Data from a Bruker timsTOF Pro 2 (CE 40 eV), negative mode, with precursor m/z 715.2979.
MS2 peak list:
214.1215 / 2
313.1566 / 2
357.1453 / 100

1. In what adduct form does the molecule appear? [2M-H]-
2. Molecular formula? C19H22N2O5
3. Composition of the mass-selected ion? C38H43N4O10-
4. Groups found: carboxylic acid, amide, imide, benzene ring
5. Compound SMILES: O=C(NC1(C(=O)O)CCCCC1)c1ccc(CN2C(=O)CCC2=O)cc1
